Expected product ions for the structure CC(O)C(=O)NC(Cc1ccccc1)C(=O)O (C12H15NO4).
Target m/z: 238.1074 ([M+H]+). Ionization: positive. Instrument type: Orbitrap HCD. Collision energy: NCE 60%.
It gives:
Masse 45.033 Int. 6 C2H5O+
Masse 91.054 Int. 2 C7H7+
Masse 93.070 Int. 6 C7H9+
Masse 103.054 Int. 26 C8H7+
Masse 120.080 Int. 100 C8H10N+
